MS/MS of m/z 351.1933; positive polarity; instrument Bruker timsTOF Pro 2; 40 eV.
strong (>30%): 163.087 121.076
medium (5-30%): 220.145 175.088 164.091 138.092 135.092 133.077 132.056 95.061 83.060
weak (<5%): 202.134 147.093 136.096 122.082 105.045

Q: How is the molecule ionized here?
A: [M+H]+
Q: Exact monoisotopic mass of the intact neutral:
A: 350.1855
Q: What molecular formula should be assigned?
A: C19H22N6O
Q: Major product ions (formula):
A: 220.145 C12H18N3O+, 163.087 C9H11N2O+, 135.092 C8H11N2+, 133.077 C8H9N2+, 121.076 C7H9N2+
Q: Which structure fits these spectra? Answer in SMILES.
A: Cn1ccnc1C1C(CNc2cccnc2C#N)CCC(=O)N1C1CC1
